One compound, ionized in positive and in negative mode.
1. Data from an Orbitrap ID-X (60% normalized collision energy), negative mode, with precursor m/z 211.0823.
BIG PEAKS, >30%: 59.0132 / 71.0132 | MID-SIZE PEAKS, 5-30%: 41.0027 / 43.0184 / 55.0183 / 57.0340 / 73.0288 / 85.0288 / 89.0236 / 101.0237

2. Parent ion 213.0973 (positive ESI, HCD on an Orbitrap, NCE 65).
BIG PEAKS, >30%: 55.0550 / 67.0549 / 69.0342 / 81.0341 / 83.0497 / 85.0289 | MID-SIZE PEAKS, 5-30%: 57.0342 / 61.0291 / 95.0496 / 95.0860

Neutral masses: 212.0896 from 211.0823 as [M-H]-, 212.0900 from 213.0973 as [M+H]+.
{"formula": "C7H16O7", "fragments": "from the [M+H]+ precursor, 85.0289 C4H5O2+, 69.0342 C4H5O+, 61.0291 C2H5O2+, 57.0342 C3H5O+", "np_class": "Carbohydrates; Saccharides", "smiles": "OCC(O)C(O)C(O)C(O)C(O)CO", "reported_from": "Scurrula fusca"}
